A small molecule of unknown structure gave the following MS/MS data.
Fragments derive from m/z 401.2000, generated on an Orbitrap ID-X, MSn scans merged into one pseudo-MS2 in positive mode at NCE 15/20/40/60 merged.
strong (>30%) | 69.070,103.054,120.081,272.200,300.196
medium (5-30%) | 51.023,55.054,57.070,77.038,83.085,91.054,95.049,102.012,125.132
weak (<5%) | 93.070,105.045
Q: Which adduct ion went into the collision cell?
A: [M+H]+
Q: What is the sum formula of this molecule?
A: C21H28N4O2S
Q: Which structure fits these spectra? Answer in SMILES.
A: CC(C)C1CCC(C(=O)NC(Cc2ccccc2)C(=O)Nc2nncs2)CC1
Q: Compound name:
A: N-)(2R)-1-oxo-3-phenyl-1-(1,3,4-thiadiazol-2-ylamino)propan-2-yl(-4-propan-2-ylcyclohexane-1-carboxamide
